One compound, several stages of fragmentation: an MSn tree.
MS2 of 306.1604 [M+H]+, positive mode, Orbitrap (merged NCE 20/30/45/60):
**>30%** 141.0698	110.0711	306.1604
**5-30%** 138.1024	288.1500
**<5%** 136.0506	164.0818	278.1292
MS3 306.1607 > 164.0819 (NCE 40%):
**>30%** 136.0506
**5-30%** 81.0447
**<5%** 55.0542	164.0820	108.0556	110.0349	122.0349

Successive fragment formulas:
C19H20N3O+ -(C11H10)-> C8H10N3O+
1. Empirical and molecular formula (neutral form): C19H19N3O
2. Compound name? CDK5 inhibitor 20-223
3. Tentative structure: O=C(Cc1ccc2ccccc2c1)Nc1cc(C2CCC2)[nH]n1
